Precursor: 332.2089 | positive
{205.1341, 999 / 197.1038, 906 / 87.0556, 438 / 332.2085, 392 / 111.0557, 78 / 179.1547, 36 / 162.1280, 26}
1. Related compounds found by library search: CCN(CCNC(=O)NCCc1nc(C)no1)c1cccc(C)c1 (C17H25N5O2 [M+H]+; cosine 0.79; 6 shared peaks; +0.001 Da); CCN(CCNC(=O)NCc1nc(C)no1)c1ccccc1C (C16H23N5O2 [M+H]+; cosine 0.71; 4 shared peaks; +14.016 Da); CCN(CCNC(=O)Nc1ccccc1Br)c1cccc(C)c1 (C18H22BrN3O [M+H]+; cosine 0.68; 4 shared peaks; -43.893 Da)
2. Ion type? [M+H]+
3. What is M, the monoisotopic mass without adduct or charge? 331.2008
4. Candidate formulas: C9H27ClFN9O (+1.5 ppm), C17H25N5O2 (+2.4 ppm), C15H30N3O3P (-2.6 ppm), C16H30ClN3O2 (-3.1 ppm), C12H23F2N9 (-8.5 ppm); 17 CHNOPSFCl formulas within 10 ppm
5. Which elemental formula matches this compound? C17H25N5O2
6. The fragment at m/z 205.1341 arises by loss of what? C5H9N3O
7. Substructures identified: aniline nitrogen; urea; benzene ring
8. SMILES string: CCN(CCNC(=O)NCCc1nc(C)no1)c1ccccc1C
9. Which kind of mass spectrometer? Bruker timsTOF Pro 2
10. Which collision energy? 20 eV
11. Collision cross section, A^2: 180.1
